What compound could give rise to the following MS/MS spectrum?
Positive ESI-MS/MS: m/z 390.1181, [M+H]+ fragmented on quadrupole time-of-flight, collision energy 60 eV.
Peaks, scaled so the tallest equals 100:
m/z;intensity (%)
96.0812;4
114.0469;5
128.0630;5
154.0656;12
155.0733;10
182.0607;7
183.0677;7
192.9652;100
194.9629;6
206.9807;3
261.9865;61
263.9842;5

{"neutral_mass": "389.1103", "precursor_ion": "C19H25BrN3O+", "fragments": "261.9865 C12H9BrNO+; 183.0677 C12H9NO+; 182.0607 C12H8NO+; 155.0733 C11H9N+; 154.0656 C11H8N+", "formula": "C19H24BrN3O", "rdbe": "9", "groups": "amide; secondary amine; benzene ring; piperidine; aryl bromide", "smiles": "CNCC1CCCN(C(=O)c2ccc(-c3ccccc3Br)n2C)C1"}
